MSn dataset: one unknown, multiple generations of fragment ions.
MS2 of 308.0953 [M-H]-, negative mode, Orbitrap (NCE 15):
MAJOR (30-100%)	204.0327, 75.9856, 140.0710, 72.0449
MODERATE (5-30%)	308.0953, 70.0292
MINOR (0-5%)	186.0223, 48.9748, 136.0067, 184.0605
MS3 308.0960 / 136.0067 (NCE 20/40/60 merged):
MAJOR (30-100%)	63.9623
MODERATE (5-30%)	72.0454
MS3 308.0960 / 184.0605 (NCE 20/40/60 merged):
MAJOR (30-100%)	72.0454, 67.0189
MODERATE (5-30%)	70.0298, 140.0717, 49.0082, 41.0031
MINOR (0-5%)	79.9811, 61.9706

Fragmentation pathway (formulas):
C15H18NO4S-, minus C12H12O gives C3H6NO3S-
{"formula": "C15H19NO4S", "smiles": "CC(O)(CNS(=O)(=O)CCc1ccccc1)c1ccco1"}
